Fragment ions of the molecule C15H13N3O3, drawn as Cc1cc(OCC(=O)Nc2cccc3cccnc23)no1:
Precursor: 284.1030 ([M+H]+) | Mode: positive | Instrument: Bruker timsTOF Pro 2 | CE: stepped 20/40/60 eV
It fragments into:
128.050, 4 | 129.057, 9 | 130.065, 6 | 155.061, 15 | 156.068, 8 | 157.077, 31 | 185.072, 100
CCS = 161.0
